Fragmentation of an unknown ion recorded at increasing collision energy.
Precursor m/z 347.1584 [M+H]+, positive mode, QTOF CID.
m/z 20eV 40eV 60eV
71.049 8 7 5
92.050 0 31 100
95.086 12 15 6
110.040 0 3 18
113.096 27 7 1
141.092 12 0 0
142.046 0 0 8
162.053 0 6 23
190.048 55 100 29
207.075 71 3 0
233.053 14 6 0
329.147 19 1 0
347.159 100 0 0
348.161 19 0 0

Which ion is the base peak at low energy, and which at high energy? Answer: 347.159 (C16H22F3N2O3+) and 92.050 (C6H6N+), respectively.
{"formula": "C16H21F3N2O3", "smiles": "CCC1OCCCC1C(=O)NCc1cccnc1OCC(F)(F)F", "name": "2-ethyl-N-{[2-(2,2,2-trifluoroethoxy)pyridin-3-yl]methyl}oxane-3-carboxamide"}
